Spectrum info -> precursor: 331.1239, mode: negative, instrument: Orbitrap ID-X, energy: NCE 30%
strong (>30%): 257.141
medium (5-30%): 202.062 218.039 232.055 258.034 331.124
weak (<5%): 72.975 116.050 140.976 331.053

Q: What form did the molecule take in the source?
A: [M-H]-
Q: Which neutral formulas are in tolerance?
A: C17H26Cl2O2 (+0.6 ppm), C16H20N4O2S (+1.4 ppm), C13H19ClF2N6 (-4.8 ppm); 29 CHNOPSFCl formulas within 5 ppm
Q: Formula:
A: C16H20N4O2S
Q: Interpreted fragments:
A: 258.034 C12H8N3O2S-; 232.055 C11H10N3OS-; 218.039 C10H8N3OS-; 72.975 C2HOS-
Q: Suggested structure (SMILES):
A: c1(=O)nc(SCC(=O)NC(C)(C)C)[nH]c(N)c1-c1ccccc1
